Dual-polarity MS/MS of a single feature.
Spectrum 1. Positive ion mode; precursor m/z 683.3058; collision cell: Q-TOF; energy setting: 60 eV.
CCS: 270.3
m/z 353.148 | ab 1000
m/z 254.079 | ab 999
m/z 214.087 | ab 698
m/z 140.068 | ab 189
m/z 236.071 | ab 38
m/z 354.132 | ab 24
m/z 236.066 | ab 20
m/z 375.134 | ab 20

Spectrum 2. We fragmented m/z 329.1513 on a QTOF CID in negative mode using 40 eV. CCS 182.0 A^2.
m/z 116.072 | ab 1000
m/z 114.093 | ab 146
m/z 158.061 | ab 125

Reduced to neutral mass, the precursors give 330.1583 from 683.3058 as [2M+Na]+, 330.1586 from 329.1513 as [M-H]-.
{"formula": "C18H22N2O4", "fragments": "from the [M-H]- precursor, 158.061 C10H8NO-, 116.072 C5H10NO2-, 114.093 C6H12NO-", "smiles": "CC(C)C(NC(=O)CCCc1ncc(-c2ccccc2)o1)C(=O)O"}
